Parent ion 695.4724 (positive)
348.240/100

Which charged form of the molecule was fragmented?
[2M+H]+
What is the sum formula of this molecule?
C18H29N5O2
Instrument:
Bruker timsTOF Pro 2
Energy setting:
20 eV
Collision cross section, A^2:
281.4
